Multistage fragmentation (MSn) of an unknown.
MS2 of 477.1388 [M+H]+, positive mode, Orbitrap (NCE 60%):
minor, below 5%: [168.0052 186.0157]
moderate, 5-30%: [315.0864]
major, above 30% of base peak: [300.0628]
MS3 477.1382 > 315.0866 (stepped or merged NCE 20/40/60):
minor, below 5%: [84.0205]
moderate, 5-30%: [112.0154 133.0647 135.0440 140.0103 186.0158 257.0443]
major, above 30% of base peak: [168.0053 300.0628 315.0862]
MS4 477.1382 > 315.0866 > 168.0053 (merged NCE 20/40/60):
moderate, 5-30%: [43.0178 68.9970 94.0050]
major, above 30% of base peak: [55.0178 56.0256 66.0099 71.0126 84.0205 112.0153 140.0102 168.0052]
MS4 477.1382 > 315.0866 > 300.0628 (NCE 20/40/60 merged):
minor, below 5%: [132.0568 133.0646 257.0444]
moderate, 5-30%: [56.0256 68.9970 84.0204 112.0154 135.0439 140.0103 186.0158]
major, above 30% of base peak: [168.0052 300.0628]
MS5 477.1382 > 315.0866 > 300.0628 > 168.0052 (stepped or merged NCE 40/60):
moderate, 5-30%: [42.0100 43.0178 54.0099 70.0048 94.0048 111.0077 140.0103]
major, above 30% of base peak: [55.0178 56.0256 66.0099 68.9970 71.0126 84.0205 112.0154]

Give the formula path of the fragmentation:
C23H25O11+ -(C6H10O5)-> C17H15O6+ -(CH3)-> C16H12O6+
{"formula": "C23H24O11", "class": "Flavonoids", "smiles": "c1(O)c(OC)c(OC2OC(CO)C(O)C(O)C2O)cc2oc(-c3ccc(OC)cc3)cc(=O)c12", "name": "linaroside"}
